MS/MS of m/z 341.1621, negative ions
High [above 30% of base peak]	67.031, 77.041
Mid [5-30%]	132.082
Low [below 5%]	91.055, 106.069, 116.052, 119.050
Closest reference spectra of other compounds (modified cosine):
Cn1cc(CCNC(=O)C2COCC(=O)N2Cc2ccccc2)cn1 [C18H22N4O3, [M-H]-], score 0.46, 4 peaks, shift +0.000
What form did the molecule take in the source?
[M-H]-
Identify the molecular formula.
C18H22N4O3
Which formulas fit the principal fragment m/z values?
132.082 C9H10N-, 77.041 C6H5-, 67.031 C3H3N2-
Report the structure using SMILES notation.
CC(Cn1cccn1)NC(=O)C1COCC(=O)N1Cc1ccccc1
Instrument:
Bruker timsTOF Pro 2
CE:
60 eV
Collision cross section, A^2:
181.3
